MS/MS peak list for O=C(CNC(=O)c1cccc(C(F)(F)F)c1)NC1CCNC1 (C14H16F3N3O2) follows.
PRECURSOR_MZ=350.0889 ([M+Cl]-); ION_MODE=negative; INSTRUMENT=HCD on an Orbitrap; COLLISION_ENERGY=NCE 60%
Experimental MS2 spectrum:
41.9980	33	CNO-
140.0820	37	C6H10N3O-
145.0262	100	C7H4F3-
162.0353	54
168.0770	88	C7H10N3O2-
182.0413	22
184.0369	27	C9H5F3N-
202.0472	31
228.0268	19
314.1119	12	C14H15F3N3O2-
